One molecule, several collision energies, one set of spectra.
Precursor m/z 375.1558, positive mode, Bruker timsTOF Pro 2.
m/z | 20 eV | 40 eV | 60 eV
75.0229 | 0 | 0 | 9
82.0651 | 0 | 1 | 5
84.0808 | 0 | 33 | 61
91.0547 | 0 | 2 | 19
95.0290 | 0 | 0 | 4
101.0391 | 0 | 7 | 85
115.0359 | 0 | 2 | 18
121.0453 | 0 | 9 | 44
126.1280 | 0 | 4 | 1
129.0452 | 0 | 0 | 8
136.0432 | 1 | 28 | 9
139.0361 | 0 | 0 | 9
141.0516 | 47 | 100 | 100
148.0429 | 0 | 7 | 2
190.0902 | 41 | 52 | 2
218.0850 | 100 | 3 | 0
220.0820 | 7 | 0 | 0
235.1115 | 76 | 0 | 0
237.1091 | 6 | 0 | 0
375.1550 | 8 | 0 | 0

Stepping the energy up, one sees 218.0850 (C9H16NO3S+) lose its lead to 141.0516 (C8H7F2+).
{"adduct": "[M+H]+", "fragments": "218.0850 C9H16NO3S+, 190.0902 C8H16NO2S+, 141.0516 C8H7F2+, 136.0432 C4H10NO2S+, 121.0453 C8H6F+, 115.0359 C6H5F2+, 101.0391 C8H5+, 91.0547 C7H7+", "formula": "C17H24F2N2O3S", "smiles": "CCCS(=O)(=O)N1CCCC(C(=O)NC(C)c2ccc(F)c(F)c2)C1"}
